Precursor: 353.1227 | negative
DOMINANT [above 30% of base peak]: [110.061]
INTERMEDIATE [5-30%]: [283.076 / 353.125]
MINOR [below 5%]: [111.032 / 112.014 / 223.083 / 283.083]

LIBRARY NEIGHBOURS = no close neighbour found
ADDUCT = [M-H]-
NEUTRAL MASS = 354.1304
FORMULA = C16H17F3N4O2
FRAGMENTS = 283.083 C12H10F3N4O-
SMILES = O=C(NCCc1ccc(C(F)(F)F)cc1)c1cn(C2CCOC2)nn1
INSTRUMENT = Bruker timsTOF Pro 2
COLLISION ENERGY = 20/40 eV combined
CCS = 182.2
